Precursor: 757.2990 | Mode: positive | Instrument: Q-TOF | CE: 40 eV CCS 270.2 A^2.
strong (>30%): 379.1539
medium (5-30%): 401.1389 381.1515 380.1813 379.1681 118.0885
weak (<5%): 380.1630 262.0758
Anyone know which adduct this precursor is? [2M+H]+. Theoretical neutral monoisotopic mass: 378.1459. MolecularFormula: C18H23ClN4O3. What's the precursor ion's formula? C36H47Cl2N8O6+. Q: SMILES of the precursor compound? CC(C)c1c(NC(=O)N2CC(O)CC2CO)cnn1-c1ccccc1Cl.
